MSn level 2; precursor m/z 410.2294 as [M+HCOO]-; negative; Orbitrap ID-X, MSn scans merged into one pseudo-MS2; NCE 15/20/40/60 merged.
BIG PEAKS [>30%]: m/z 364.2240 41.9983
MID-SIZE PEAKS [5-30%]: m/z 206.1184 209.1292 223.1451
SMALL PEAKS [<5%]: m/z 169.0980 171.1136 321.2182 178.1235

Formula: C19H31N3O4
Precursor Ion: C20H32N3O6-
Diagnostic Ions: 41.9983 = cyanate
Groups: amide; imide; alcohol; urea
Smiles: C1(=O)NC2(CC(C)CC(C)(C)C2)C(=O)N1CC(=O)NC(C)(CO)C1CC1
